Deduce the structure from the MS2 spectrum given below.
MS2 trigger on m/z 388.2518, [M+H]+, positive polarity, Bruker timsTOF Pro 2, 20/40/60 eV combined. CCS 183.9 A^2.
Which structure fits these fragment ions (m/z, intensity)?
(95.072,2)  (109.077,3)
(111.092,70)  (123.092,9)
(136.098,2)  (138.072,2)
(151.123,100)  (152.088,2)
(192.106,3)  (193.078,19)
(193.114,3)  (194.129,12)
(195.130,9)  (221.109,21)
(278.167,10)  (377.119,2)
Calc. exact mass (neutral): 387.2434
Q: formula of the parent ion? C21H31FN5O+
Top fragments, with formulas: 221.109 C12H14FN2O+, 151.123 C9H15N2+, 111.092 C6H11N2+
Identify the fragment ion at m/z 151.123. C9H15N2+
The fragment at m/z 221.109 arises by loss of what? C9H17N3
Q: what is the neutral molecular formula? C21H30FN5O
Double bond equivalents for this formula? 9
Can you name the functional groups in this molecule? aniline nitrogen, urea, benzene ring, pyrazole, aryl fluoride
Which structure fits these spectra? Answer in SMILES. CCC(NC(=O)N1CCCN(c2ccccc2F)CC1)c1c(C)nn(C)c1C
